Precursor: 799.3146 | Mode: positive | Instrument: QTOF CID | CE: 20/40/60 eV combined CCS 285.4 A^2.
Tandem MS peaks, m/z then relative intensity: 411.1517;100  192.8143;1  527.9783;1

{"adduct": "[2M+Na]+", "formula": "C21H25FN2O2S", "precursor_ion": "C42H50F2N4NaO4S2+"}
